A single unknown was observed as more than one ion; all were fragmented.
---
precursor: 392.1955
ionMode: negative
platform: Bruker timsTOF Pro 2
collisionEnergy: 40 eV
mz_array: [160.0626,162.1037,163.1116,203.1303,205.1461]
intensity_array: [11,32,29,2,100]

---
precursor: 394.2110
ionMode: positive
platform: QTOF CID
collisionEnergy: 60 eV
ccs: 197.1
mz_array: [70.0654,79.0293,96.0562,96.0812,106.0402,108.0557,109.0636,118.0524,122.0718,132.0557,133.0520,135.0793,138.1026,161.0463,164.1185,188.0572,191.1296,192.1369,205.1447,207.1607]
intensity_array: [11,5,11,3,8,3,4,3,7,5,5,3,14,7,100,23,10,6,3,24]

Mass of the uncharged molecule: 393.2028 from 392.1955 as [M-H]-; 393.2037 from 394.2110 as [M+H]+.
- Neutral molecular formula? C19H23N9O
- Assigned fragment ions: from the [M+H]+ precursor, 207.1607 C11H19N4+, 188.0572 C8H6N5O+, 164.1185 C9H14N3+, 138.1026 C7H12N3+, 70.0654 C4H8N+
- Canonical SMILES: C1CN(C(=O)Nc2cnn(-c3ncccn3)c2)C(C)c2nnc(C3CCCC3)n21
